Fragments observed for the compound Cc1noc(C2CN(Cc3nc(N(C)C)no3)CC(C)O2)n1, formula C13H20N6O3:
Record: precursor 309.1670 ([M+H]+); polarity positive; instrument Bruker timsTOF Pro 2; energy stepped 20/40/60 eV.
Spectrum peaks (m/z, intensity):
mz,intensity,formula
83.025,2,C3H3N2O+
111.056,3,C5H7N2O+
112.077,16,C6H10NO+
196.109,100,C9H14N3O2+
Ion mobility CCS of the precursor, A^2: 171.8
